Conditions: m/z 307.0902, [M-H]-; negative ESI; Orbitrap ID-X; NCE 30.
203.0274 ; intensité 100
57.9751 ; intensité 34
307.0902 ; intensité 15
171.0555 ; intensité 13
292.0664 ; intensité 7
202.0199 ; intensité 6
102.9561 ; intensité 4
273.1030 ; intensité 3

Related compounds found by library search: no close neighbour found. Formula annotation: C18H16N2OS. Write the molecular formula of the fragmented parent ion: C18H15N2OS-. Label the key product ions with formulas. 292.0664 C17H12N2OS-, 203.0274 C10H7N2OS-, 202.0199 C10H6N2OS-, 171.0555 C10H7N2O-. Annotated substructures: thioether, benzene ring, pyrimidine. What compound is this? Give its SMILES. CC(Sc1nc(=O)cc(-c2ccccc2)[nH]1)c1ccccc1.
